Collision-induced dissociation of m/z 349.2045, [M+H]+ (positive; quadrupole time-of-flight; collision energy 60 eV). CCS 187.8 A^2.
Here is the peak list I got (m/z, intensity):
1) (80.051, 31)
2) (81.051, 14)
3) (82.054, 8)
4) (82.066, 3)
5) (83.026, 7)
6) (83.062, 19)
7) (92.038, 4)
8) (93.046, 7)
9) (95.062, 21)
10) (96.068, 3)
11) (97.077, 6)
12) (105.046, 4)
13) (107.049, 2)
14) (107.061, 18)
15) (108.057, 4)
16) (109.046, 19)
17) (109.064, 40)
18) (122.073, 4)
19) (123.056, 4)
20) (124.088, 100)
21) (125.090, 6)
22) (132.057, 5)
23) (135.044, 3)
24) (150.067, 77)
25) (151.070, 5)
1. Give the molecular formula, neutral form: C18H25FN4O2
2. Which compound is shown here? 1-[2-(2-fluorophenyl)-2-methylpropyl]-3-[3-(2-methoxyethyl)-1-methyl-1H-pyrazol-5-yl]urea
3. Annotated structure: COCCc1cc(NC(=O)NCC(C)(C)c2ccccc2F)n(C)n1
